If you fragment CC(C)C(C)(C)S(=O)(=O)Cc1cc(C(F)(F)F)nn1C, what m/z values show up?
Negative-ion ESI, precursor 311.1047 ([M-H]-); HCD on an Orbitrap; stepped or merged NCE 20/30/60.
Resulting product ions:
[
- 63.9622[6]
- 68.9954[4]
- 143.0428[11]
- 161.0334[100]
- 163.0129[13]
- 163.0490[34]
- 183.0124[5]
- 226.0034[40]
- 227.0108[22]
- 311.1048[60]
]
